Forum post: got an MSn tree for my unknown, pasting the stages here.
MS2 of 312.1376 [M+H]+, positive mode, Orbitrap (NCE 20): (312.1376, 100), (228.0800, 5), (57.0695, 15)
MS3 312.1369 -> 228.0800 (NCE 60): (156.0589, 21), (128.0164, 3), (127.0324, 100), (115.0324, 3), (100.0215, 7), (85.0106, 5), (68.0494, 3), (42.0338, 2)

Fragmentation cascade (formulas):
C14H22N3O3S+ -(C5H8O)-> C9H14N3O2S+
Formula	C14H21N3O3S
Smiles	CCOC(=O)N1CCc2nc(NC(=O)C(C)(C)C)sc2C1
